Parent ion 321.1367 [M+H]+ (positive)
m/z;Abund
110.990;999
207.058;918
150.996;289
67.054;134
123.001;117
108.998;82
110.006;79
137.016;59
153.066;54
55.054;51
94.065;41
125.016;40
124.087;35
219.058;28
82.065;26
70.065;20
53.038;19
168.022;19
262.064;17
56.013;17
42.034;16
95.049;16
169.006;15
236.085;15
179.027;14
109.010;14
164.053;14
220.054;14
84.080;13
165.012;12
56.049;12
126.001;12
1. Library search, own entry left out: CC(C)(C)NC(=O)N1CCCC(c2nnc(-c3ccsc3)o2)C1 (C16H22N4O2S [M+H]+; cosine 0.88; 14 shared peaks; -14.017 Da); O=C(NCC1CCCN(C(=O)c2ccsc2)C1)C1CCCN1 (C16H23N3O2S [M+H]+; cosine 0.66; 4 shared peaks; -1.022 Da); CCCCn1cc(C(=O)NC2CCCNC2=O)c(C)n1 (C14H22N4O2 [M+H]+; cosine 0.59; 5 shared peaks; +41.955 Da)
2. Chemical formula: C15H20N4O2S
3. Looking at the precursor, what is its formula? C15H21N4O2S+
4. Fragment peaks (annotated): 207.058 C10H11N2OS+; 150.996 C6H3N2OS+; 67.054 C5H7+
5. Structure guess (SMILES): CC(C)NC(=O)N1CCCC(c2nnc(-c3cccs3)o2)C1
6. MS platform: Orbitrap ID-X
7. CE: NCE 60%
